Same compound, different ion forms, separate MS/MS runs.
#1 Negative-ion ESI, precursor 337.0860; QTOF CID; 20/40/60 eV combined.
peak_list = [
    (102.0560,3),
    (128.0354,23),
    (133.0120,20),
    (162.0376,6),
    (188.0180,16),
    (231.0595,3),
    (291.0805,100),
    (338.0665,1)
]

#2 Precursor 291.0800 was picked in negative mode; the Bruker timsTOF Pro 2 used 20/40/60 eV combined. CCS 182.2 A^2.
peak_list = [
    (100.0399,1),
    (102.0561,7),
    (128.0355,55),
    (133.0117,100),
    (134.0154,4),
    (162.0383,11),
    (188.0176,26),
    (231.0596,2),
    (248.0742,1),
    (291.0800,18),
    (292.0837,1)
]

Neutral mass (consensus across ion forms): 292.0878 from 337.0860 as [M+HCOO]-; 292.0873 from 291.0800 as [M-H]-
1. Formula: C14H16N2O3S
2. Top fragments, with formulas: from the [M-H]- precursor, 188.0176 C10H6NOS-; 162.0383 C9H8NS-; 133.0117 C8H5S-; 128.0355 C5H6NO3-; 102.0561 C4H8NO2-
3. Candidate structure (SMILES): O=C(NCc1cc2ccccc2s1)NC1COCC1O
4. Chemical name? rac-1-[(1-benzothiophen-2-yl)methyl]-3-[(3R,4R)-4-hydroxyoxolan-3-yl]urea
